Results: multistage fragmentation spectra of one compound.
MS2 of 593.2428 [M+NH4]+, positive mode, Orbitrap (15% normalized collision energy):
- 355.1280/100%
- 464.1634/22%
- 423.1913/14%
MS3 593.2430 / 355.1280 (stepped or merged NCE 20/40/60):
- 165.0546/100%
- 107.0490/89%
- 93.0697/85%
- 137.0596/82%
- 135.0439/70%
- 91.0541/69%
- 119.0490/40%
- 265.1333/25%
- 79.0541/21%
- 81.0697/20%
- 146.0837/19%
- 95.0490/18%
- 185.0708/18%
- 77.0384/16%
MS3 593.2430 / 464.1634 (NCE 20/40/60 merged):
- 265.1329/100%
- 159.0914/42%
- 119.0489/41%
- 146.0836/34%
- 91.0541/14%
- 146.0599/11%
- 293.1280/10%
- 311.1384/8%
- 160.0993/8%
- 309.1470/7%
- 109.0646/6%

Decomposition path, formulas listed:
C31H37N4O6S+, minus C6H11NO2 gives C25H26N3O4S+
{"formula": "C31H33N3O6S", "class": "Benzene and substituted derivatives / Benzenesulfonamides", "smiles": "COc1cc(C(=O)NS(=O)(=O)c2ccccc2C)ccc1Cc1cn(C)c2ccc(NC(=O)OC3CCCC3)cc12", "name": "zafirlukast"}
